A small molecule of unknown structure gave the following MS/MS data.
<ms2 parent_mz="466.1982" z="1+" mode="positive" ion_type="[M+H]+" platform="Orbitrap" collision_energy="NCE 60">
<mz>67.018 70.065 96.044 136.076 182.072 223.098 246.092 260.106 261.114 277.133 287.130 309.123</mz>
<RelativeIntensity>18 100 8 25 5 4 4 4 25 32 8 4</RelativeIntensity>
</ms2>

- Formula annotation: C26H23N7O2
- Name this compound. Acalabrutinib
- Write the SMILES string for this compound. CC#CC(=O)N1CCCC1c1nc(-c2ccc(C(=O)Nc3ccccn3)cc2)c2c(N)nccn12
